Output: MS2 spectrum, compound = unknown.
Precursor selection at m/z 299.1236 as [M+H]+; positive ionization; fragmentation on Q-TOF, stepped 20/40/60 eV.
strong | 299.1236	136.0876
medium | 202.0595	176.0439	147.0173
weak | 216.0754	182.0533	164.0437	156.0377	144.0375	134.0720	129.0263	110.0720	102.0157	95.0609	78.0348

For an [M+H]+ ion, the uncharged species has mass 299.1236 - 1.0073 = 298.1163 Da.
Tolerance 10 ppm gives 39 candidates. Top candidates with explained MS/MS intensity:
C9H14F4N6O -0.7 ppm, 69%
C12H13F3N6 +3.2 ppm, 97%
C9H17F3N6S -8.1 ppm, 69%
Fragments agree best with C12H13F3N6, which has 8 rings plus double bonds and a +3.2 ppm error.
How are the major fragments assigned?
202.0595 C8H7F3N3+, loss of C4H7N3
182.0533 C8H6F2N3+, loss of C4H8FN3
176.0439 C6H5F3N3+, loss of C6H9N3
147.0173 C5H2F3N2+, loss of C7H12N4
136.0876 C7H10N3+, loss of C5H4F3N3
110.0720 C5H8N3+, loss of C7H6F3N3
Likely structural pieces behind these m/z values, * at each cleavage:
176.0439 *C(*)Nc1nccc(C(F)(F)F)n1
147.0173 *c1nccc(C(F)(F)F)n1
136.0876 *C1CCc2nnc(C)n2C1
Verdict: N-{3-methyl-5H,6H,7H,8H-[1,2,4]triazolo[4,3-a]pyridin-6-yl}-4-(trifluoromethyl)pyrimidin-2-amine, formula C12H13F3N6, SMILES FC(F)(F)c1ccnc(NC2CCc3nnc(C)n3C2)n1.
